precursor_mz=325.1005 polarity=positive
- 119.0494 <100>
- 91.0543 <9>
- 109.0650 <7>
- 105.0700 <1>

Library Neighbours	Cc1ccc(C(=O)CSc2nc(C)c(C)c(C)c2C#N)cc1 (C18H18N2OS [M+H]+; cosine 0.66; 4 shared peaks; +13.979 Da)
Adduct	[M+H]+
Formula	C18H16N2O2S
Groups	amide, benzene ring, thiazole
Smiles	Cc1ccc(C(=O)Nc2nc(COc3ccccc3)cs2)cc1
Name	4-methyl-N-[4-(phenoxymethyl)-1,3-thiazol-2-yl]benzamide
Instrument	Orbitrap ID-X
Collision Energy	60% (normalized)
